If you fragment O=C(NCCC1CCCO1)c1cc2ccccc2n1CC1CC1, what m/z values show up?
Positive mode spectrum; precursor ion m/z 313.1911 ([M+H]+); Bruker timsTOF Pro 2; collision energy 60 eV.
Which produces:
+++ [>30%]: 154.0659 [C11H8N+], 130.0662 [C9H8N+], 155.0733 [C11H9N+], 128.0579, 144.0453 [C9H6NO+], 156.0813 [C11H10N+], 89.0391, 170.0973 [C12H12N+], 116.0508 [C8H6N+], 168.0816 [C12H10N+], 129.0655 | ++ [5-30%]: 115.0548 [C9H7+], 170.0603 [C11H8NO+], 142.0679, 127.0551 [C10H7+], 167.0738 [C12H9N+]
